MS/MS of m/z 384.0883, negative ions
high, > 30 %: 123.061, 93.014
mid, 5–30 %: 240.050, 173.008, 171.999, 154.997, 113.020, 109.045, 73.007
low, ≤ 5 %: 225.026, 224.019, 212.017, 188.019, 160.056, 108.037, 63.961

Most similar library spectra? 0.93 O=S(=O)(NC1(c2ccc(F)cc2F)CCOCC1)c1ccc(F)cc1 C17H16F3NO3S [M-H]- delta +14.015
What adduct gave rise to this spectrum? [M-H]-
Which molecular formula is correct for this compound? C18H18F3NO3S
What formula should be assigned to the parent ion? C18H17F3NO3S-
For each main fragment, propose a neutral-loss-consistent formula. 240.050 C11H11FNO2S-; 173.008 C7H6FO2S-; 113.020 C6H3F2-; 109.045 C7H6F-; 93.014 C6H2F-; 73.007 C6H-
Inferred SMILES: Cc1cc(F)ccc1S(=O)(=O)NC1(c2ccc(F)cc2F)CCOCC1
MS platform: Bruker timsTOF Pro 2
Which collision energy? 60 eV
Collision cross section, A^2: 174.4
